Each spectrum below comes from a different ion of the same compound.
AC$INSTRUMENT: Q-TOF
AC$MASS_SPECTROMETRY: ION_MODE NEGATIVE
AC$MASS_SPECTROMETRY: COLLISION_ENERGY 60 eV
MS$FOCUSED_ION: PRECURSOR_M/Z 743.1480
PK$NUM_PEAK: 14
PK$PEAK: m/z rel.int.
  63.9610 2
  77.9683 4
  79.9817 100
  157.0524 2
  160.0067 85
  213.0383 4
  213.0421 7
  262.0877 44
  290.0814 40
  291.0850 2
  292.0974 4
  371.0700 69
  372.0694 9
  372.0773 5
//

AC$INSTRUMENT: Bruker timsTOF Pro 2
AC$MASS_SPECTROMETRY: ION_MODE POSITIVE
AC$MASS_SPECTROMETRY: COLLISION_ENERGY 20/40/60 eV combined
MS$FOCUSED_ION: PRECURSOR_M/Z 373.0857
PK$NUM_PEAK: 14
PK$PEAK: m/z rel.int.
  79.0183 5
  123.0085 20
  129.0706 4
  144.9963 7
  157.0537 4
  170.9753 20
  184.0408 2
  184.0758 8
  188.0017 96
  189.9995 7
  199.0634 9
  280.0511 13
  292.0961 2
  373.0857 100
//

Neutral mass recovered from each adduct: 372.0776 from 743.1480 as [2M-H]-, 372.0784 from 373.0857 as [M+H]+.
{"formula": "C18H16N2O5S", "fragments": "from the [2M-H]- precursor, 262.0877 C17H12NO2-, 160.0067 C5H6NO3S-, 79.9817 H2NO2S-", "smiles": "Cc1oc(C(=O)Nc2ccc(Oc3ccccc3)cc2)cc1S(N)(=O)=O"}
